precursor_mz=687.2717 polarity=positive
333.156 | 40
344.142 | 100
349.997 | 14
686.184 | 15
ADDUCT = [2M+H]+
FORMULA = C18H18FN3O3
INSTRUMENT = Bruker timsTOF Pro 2
COLLISION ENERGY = 20 eV
CCS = 237.4
